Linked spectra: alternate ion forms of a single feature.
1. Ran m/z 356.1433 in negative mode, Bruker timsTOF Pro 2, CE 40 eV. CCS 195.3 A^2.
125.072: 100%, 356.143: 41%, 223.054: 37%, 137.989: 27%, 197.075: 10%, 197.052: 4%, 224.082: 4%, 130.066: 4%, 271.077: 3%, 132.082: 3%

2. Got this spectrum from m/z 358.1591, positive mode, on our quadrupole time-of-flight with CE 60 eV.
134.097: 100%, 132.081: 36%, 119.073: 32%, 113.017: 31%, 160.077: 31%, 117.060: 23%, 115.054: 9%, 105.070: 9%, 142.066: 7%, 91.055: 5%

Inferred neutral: 357.1506 from 356.1433 as [M-H]-; 357.1518 from 358.1591 as [M+H]+
Q: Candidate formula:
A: C19H23N3O2S
Q: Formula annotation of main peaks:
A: from the [M-H]- precursor, 223.054 C10H11N2O2S-, 197.075 C9H13N2OS-, 137.989 C5H2N2OS-, 130.066 C9H8N-
Q: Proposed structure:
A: Cc1cccc2c1CCN2C(=O)Cc1csc(NC(=O)C(C)(C)C)n1
